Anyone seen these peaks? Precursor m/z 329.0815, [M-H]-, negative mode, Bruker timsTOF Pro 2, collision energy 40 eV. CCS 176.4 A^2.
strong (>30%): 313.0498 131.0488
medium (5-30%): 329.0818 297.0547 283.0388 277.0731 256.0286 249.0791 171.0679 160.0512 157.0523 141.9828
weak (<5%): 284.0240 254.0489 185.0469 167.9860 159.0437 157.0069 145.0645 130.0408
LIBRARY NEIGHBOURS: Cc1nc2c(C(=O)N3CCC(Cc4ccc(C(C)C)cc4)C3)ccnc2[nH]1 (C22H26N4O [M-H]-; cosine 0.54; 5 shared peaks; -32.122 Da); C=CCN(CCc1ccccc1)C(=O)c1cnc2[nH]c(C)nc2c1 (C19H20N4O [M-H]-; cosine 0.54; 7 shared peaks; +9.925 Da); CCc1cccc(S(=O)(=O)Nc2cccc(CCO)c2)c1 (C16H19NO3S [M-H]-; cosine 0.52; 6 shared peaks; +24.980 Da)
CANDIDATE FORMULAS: C16H15ClN4O2 (+1.3 ppm), C11H20FO8P (+2.4 ppm), C14H16F6S (+3.3 ppm), C9H12ClFN10O (+6.0 ppm), C11H15FN6O3S (-6.9 ppm); 83 CHNOPSFCl formulas within 10 ppm
FORMULA: C16H15ClN4O2
FRAGMENTS: 313.0498 C15H10ClN4O2-, 297.0547 C15H10ClN4O-, 283.0388 C14H8ClN4O-, 277.0731 C15H9N4O2-, 249.0791 C14H9N4O-, 171.0679 C9H7N4-, 160.0512 C8H6N3O-, 157.0523 C8H5N4-
SMILES: COc1ccc(Cl)cc1N(C)C(=O)c1cnc2[nH]c(C)nc2c1
NAME: N-(5-chloro-2-methoxyphenyl)-N,2-dimethyl-3H-imidazo[4,5-b]pyridine-6-carboxamide
